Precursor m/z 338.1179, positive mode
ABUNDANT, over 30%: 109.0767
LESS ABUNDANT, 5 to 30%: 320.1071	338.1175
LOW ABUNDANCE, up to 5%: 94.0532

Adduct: [M+H]+
Candidate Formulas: C15H17ClFN5O (+0.2 ppm), C15H19N3O4S (+3.0 ppm), C21H14F3N (+8.3 ppm); 69 CHNOPSFCl formulas within 10 ppm
Formula: C15H19N3O4S
Precursor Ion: C15H20N3O4S+
Fragments: 320.1071 C15H18N3O3S+; 109.0767 C6H9N2+; 94.0532 C5H6N2+
Smiles: CCc1cc(CNS(=O)(=O)c2cc(C(=O)O)cc(C)c2C)[nH]n1
Name: 3-{[(3-ethyl-1H-pyrazol-5-yl)methyl]sulfamoyl}-4,5-dimethylbenzoic acid
Instrument: Bruker timsTOF Pro 2
Collision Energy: 20/40/60 eV combined
